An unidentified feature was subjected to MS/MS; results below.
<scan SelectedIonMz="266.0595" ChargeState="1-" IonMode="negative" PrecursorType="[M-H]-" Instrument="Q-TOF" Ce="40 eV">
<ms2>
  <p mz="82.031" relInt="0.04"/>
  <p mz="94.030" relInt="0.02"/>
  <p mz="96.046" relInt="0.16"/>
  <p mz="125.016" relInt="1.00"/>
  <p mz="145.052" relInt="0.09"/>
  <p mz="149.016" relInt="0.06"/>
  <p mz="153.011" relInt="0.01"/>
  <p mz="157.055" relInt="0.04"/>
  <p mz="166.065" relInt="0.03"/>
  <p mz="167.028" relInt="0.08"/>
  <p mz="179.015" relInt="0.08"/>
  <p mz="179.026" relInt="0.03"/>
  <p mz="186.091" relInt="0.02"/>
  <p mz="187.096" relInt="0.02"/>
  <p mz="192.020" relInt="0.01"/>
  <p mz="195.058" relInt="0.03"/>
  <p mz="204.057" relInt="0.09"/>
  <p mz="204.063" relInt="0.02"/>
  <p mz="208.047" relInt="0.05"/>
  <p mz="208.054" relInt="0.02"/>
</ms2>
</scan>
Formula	C13H14ClNO3
Smiles	C=CCN(CC(=O)O)C(=O)c1ccc(Cl)c(C)c1
